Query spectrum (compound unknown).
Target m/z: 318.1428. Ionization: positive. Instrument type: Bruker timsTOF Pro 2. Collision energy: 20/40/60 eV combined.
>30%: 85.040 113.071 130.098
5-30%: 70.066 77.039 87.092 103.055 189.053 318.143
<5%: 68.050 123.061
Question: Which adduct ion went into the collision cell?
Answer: [M+H]+
Question: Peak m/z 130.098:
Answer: C5H12N3O+
Question: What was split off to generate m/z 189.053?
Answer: C5H11N3O
Question: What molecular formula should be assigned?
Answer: C14H18F3N3O2
Question: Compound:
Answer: (3S)-3-amino-N-{1-[3-(trifluoromethoxy)phenyl]ethyl}pyrrolidine-1-carboxamide
Question: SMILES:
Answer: CC(NC(=O)N1CCC(N)C1)c1cccc(OC(F)(F)F)c1
